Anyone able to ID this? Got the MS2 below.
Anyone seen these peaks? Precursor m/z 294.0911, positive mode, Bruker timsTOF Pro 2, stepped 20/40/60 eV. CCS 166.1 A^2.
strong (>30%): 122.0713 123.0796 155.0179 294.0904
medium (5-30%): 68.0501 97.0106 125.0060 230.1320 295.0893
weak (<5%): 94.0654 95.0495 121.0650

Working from [M+H]+: M = 294.0911 - 1.0073 = 293.0838 Da.
Entry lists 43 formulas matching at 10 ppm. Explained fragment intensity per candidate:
C13H15N3O3S +1.4 ppm, 95%
C13H13ClFN5 -1.8 ppm, 91%
C10H16FN3O4S -2.5 ppm, 95%
Parsimony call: C13H15N3O3S (+1.4 ppm, RDBE 8) beats C10H16FN3O4S, which covers the fragments equally but needs more heteroatom kinds.
Fragment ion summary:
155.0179 C7H7O2S+, loss of C6H9N3O
125.0060 C6H5OS+, loss of C7H11N3O2
122.0713 C6H8N3+, loss of C7H8O3S
97.0106 C5H5S+, loss of C8H11N3O3
Pretty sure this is COc1ccccc1S(=O)(=O)Cc1nc(C2CC2)n[nH]1 - formula checks out as C13H15N3O3S.
